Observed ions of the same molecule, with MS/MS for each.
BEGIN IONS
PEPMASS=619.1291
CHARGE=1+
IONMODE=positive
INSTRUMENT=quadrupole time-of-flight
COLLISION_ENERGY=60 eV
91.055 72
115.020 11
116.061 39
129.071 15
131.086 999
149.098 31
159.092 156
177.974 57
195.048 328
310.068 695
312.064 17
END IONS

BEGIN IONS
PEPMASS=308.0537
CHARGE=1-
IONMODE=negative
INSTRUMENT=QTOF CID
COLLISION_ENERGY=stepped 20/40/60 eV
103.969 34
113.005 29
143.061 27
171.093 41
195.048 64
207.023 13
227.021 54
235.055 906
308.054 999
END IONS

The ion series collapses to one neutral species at 309.0609 from 619.1291 as [2M+H]+, 309.0610 from 308.0537 as [M-H]-.
{"formula": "C13H15N3O2S2", "fragments": "from the [2M+H]+ precursor, 195.048 C10H11O2S+; 177.974 C3H4N3O2S2+; 131.086 C10H11+; 116.061 C9H8+; 91.055 C7H7+", "smiles": "Cc1nnc(NS(=O)(=O)c2ccc3c(c2)CCCC3)s1"}
